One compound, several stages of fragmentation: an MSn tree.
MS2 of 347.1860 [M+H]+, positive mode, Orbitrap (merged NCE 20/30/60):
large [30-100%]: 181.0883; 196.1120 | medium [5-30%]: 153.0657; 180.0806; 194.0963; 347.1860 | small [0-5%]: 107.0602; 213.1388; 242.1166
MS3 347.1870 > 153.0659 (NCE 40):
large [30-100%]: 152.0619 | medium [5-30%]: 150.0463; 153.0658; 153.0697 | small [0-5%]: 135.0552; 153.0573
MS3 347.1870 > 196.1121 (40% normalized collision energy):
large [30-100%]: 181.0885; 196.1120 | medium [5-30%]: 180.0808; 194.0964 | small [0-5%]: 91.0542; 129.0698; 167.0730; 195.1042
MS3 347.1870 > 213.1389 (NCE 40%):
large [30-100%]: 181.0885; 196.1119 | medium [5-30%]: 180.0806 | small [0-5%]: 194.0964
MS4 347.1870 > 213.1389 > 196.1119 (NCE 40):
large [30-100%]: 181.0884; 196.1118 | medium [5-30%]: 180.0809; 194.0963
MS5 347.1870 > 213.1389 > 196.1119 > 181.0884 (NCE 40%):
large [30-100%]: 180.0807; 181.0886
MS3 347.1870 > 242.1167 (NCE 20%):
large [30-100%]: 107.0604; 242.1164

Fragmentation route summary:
C21H23N4O+ -(C7H9N3O)-> C14H14N+
C21H23N4O+ -(C7H6N2O)-> C14H17N2+ -(H3N)-> C14H14N+ -(CH3)-> C13H11N+
C21H23N4O+ -(C8H9)-> C13H14N4O+
Q: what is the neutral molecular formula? C21H22N4O. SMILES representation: n1[nH]c2c(c1C(=O)NC(Cc1ccc(C)cc1)c1ccccn1)CCC2.
